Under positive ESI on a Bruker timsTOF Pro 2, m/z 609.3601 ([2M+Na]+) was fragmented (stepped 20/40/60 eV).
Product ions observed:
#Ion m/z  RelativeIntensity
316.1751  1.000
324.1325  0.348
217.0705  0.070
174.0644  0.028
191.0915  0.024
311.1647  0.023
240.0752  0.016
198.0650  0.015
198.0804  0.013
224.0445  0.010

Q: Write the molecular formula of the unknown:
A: C14H23N5O2
Q: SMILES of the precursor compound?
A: C1CCCCC1NC(=O)NCCC(=O)Nc1ccn(C)n1
Q: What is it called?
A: 3-[(cyclohexylcarbamoyl)amino]-N-(1-methyl-1H-pyrazol-3-yl)propanamide
